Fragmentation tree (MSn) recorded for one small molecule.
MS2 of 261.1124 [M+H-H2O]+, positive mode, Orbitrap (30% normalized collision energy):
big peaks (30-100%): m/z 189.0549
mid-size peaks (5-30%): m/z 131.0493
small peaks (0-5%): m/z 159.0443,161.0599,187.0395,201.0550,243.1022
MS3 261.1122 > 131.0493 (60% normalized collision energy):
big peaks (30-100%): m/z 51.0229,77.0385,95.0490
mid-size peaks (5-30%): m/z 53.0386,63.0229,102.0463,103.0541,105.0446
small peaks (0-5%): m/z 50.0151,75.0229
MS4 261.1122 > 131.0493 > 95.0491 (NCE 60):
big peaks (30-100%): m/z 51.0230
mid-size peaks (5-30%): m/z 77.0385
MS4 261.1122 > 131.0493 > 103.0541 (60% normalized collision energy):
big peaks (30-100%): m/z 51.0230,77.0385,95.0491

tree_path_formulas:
C15H17O4+ -(C6H10O3)-> C9H7O+ -(C3)-> C6H7O+
C15H17O4+ -(C6H10O3)-> C9H7O+ -(CO)-> C8H7+
formula: C15H18O5
class: Phenylpropanoids and polyketides / Coumarins and derivatives
smiles: COc1ccc2ccc(=O)oc2c1CC(O)C(C)(C)O
name: Meranzin
